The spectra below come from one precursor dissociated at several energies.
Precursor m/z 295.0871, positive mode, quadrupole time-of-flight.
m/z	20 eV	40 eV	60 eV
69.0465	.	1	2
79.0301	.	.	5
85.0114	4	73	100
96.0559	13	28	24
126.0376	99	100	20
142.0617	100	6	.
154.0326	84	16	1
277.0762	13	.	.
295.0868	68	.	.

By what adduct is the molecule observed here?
[M+H]+
Major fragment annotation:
277.0762 C12H13N4O2S+, 154.0326 C7H8NOS+, 142.0617 C5H8N3O2+, 126.0376 C6H8NS+, 96.0559 C4H6N3+
Identify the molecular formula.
C12H14N4O3S
Which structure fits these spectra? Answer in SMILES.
Cc1nc(CC(=O)Nc2ccn(CC(=O)O)n2)c(C)s1
